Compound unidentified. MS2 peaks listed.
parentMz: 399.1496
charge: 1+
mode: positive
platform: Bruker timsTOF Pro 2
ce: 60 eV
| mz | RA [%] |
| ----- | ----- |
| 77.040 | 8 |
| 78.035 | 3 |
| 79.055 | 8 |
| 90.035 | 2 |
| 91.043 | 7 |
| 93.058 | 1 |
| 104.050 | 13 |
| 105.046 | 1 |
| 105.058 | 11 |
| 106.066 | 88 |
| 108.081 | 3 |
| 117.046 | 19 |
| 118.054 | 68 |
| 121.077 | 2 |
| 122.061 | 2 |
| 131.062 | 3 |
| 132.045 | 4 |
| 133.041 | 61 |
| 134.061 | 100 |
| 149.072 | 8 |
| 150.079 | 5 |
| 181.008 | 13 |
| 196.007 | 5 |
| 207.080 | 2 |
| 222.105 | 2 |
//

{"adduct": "[M+H]+", "formula": "C20H22N4O3S", "smiles": "Cc1cc(C(=O)NC2CCCC2)ccc1NS(=O)(=O)c1c[nH]c2ncccc12"}
